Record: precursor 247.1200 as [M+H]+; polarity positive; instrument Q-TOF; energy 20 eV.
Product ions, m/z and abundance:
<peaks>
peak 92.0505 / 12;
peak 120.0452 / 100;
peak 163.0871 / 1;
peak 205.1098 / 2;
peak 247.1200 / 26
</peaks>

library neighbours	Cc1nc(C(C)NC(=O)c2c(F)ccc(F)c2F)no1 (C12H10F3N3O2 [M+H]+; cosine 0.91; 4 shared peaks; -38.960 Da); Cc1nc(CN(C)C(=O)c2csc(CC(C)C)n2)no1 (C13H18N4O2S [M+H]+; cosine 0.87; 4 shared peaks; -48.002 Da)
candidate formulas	C7H17F3N4S (+0.5 ppm), C12H14N4O2 (+4.3 ppm), C9H18ClF3N2 (+6.8 ppm); 12 CHNOPSFCl formulas within 10 ppm
formula	C12H14N4O2
fragments	120.0452 C7H6NO+, 92.0505 C6H6N+
smiles	Cc1cncc(C(=O)N(C)Cc2noc(C)n2)c1
